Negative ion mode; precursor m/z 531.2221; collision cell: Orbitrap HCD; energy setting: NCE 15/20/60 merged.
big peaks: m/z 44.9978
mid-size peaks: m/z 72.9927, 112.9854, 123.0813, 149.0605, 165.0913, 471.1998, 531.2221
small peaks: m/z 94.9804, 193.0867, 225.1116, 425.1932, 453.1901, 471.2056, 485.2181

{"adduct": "[M+HCOO]-", "precursor_ion": "C28H35O10-", "fragments": "471.1998 C26H31O8-, 149.0605 C9H9O2-, 123.0813 C8H11O-, 72.9927 C2HO3-, 44.9978 CHO2-", "formula": "C27H34O8", "rdbe": "11", "smiles": "C1(C)(C)C(=O)CC2OC34CC(=O)OC(c5ccoc5)C3(C)CCC(C4=C)C2(C)C1C(O)C(=O)OC", "name": "Methyl 6-hydroxyangolensate"}
